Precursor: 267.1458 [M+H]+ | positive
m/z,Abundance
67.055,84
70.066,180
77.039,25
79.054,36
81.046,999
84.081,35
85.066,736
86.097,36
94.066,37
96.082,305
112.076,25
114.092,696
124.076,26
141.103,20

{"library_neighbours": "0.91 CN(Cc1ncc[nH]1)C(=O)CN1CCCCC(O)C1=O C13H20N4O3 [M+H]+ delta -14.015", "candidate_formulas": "C9H19FN4O4 (-1.9 ppm), C12H18N4O3 (+2.4 ppm), C12H21ClF2N2 (+9.0 ppm); 11 CHNOPSFCl formulas within 10 ppm", "formula": "C12H18N4O3", "fragments": "114.092 C6H12NO+; 85.066 C5H9O+; 81.046 C4H5N2+", "rdbe": "6", "groups": "amide, lactam, alcohol, imidazole", "smiles": "N(Cc1ncc[nH]1)C(=O)CN1CCCCC(O)C1=O", "instrument": "Bruker timsTOF Pro 2", "collision_energy": "60 eV", "ccs": "158.6"}
